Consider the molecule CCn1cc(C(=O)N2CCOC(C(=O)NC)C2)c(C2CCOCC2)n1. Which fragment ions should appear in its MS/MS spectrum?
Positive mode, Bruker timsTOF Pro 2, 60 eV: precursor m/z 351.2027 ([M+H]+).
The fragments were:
77.0387 21
79.0544 27
80.0496 52 C5H6N+
81.0447 26 C4H5N2+
106.0655 73 C7H8N+
107.0606 50 C6H7N2+
109.0399 56 C5H5N2O+
109.0766 39 C6H9N2+
118.0529 24 C7H6N2+
132.0686 28 C8H8N2+
133.0765 100 C8H9N2+
135.0556 56 C7H7N2O+
135.0920 43 C8H11N2+
137.0716 43 C7H9N2O+
161.1080 47 C10H13N2+
163.0872 40 C9H11N2O+
